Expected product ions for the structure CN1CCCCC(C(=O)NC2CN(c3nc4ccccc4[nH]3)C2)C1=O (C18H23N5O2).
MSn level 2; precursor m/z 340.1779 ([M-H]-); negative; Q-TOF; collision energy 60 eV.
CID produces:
+ (≤ 5 %): 83.049 [C5H7O-]. ++ (5–30 %): 117.045 [C7H5N2-]. +++ (> 30 %): 142.041 [C8H4N3-],144.057 [C8H6N3-].
Ion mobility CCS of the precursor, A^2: 175.3
